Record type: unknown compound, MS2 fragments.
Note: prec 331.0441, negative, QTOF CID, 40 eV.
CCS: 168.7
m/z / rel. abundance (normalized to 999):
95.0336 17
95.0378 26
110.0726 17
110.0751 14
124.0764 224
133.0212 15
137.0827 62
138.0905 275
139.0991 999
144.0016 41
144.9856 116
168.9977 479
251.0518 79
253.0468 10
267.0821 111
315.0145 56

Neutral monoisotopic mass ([M-H]-): 331.0441 + 1.0073 = 332.0514 Da
Formula: C12H14ClFN4O2S, +1.1 ppm, RDBE 7 (one of 105 candidates at 10 ppm).
Taking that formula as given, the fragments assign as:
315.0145 C11H9ClFN4O2S-, loss of CH4
139.0991 C6H11N4-, loss of C6H2ClFO2S
137.0827 C6H9N4-, loss of C6H4ClFO2S
Bond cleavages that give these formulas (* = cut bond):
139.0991 *Nc1nc(C(C)C)nn1C
137.0827 *Nc1nc(C(C)C)nn1C
Hit: 2-chloro-5-fluoro-N-[1-methyl-3-(propan-2-yl)-1H-1,2,4-triazol-5-yl]benzene-1-sulfonamide, C12H14ClFN4O2S, CC(C)c1nc(NS(=O)(=O)c2cc(F)ccc2Cl)n(C)n1
